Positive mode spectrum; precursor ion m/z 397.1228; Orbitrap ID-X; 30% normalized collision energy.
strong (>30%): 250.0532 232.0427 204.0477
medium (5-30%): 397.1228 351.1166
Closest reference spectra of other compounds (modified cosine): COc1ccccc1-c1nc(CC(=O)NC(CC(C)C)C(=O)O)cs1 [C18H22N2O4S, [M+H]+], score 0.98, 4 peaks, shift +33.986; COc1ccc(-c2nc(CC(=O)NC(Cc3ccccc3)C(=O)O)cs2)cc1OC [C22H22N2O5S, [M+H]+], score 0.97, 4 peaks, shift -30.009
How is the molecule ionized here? [M+H]+
Candidate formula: C21H20N2O4S
The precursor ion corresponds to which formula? C21H21N2O4S+
Neutral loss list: CH2O2 (formic acid (or H2O + CO)) to 351.1166
Resolved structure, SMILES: COc1ccccc1-c1nc(CC(=O)NC(Cc2ccccc2)C(=O)O)cs1
